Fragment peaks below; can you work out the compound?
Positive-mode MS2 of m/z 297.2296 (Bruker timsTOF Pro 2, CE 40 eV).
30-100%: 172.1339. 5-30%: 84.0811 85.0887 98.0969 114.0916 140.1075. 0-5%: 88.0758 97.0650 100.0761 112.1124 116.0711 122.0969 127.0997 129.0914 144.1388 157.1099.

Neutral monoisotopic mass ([M+H]+): 297.2296 - 1.0073 = 296.2223 Da
Mass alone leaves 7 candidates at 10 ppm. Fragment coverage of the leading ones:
C8H28N10S +1.4 ppm, 27%
C15H28N4O2 +3.7 ppm, 100%
C8H25FN10O +8.9 ppm, 92%
Top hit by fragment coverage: C15H28N4O2 [+3.7 ppm, RDBE 4]
Identify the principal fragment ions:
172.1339 C9H18NO2+, loss of C6H11N3
144.1388 C8H18NO+, loss of C7H11N3O
140.1075 C8H14NO+, loss of C7H15N3O
114.0916 C6H12NO+, loss of C9H17N3O
98.0969 C6H12N+, loss of C9H17N3O2
85.0887 C5H11N+, loss of C10H18N3O2
84.0811 C5H10N+, loss of C10H19N3O2
Give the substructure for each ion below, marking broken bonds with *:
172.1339 *CN1CC(COC)OC(C)(C)C1
144.1388 *CC1CN(C*)CC(C)(C)O1
140.1075 *CC1CN(C*)CC(C)(C)O1
114.0916 *C1CN(*)CC(C)(C)O1
With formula C15H28N4O2, the structure that explains the spectrum is CC1(C)CN(Cc2nnc(C)n2CCC)CC(COC)O1.
